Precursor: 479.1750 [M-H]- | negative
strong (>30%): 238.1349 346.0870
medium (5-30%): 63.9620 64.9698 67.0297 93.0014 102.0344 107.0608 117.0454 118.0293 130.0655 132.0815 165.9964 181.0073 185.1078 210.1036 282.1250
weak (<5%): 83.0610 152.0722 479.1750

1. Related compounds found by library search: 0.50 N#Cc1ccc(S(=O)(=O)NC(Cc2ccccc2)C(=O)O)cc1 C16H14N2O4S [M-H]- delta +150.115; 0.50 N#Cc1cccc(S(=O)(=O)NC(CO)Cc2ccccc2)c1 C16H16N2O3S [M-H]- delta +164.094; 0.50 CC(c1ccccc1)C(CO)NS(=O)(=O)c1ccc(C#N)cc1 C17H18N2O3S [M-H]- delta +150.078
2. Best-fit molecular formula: C25H28N4O4S
3. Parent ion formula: C25H27N4O4S-
4. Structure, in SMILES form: CC(NC(=O)C1CCN(S(=O)(=O)c2ccc(C#N)cc2)CC1)C(=O)N1CCCc2ccccc21
5. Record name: 1-(4-CYANOBENZENESULFONYL)-N-[1-OXO-1-(1,2,3,4-TETRAHYDROQUINOLIN-1-YL)PROPAN-2-YL]PIPERIDINE-4-CARBOXAMIDE
6. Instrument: Orbitrap ID-X
7. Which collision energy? NCE 20/30/60 merged
